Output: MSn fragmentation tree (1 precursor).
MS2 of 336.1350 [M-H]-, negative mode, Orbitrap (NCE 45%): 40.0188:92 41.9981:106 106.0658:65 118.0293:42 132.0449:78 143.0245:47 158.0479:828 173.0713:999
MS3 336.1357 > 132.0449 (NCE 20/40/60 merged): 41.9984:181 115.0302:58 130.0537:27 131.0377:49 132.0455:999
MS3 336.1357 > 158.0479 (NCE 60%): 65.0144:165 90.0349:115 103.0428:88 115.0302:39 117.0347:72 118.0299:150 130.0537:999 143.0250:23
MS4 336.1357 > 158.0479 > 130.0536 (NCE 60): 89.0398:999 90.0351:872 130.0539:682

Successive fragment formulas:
C19H18N3O3- -(C11H12N2O2)-> C8H6NO-
C19H18N3O3- -(C10H12NO2)-> C9H6N2O- -(CO)-> C8H6N2-
Which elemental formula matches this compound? C19H19N3O3. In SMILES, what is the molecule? COc1cccc(-c2cc(C(=O)Nc3cc(CO)ccc3C)[nH]n2)c1.
